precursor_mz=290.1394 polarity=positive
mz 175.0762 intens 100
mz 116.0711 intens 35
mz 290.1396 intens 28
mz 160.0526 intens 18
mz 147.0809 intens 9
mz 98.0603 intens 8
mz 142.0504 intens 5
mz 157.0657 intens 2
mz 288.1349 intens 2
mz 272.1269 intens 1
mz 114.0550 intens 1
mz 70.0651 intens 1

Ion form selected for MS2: [M+H]+
Molecular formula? C16H19NO4
For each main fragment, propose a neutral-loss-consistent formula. 175.0762 C11H11O2+, 160.0526 C10H8O2+, 147.0809 C10H11O+, 116.0711 C5H10NO2+, 98.0603 C5H8NO+
Number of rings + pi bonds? 8
Structure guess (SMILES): COc1cccc(C2CC2C(=O)N2CCC(C(=O)O)C2)c1
Which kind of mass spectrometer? Bruker timsTOF Pro 2
Which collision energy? 20 eV
CCS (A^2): 171.6
